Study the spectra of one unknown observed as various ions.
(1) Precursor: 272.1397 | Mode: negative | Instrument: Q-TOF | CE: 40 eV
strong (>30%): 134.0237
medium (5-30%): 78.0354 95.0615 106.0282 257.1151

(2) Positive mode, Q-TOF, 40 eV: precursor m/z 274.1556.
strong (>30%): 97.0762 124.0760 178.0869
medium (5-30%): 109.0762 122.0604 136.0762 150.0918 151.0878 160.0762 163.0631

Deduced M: 273.1470 from 272.1397 as [M-H]-; 273.1483 from 274.1556 as [M+H]+.
{"formula": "C15H19N3O2", "fragments": "from the [M-H]- precursor, 257.1151 C14H15N3O2-; 134.0237 C7H4NO2-; 106.0282 C6H4NO-; 95.0615 C5H7N2-; 78.0354 C5H4N-", "smiles": "COc1ccc(NC(=O)CCn2nc(C)cc2C)cc1", "name": "3-(3,5-dimethyl-1H-pyrazol-1-yl)-N-(4-methoxyphenyl)propanamide"}
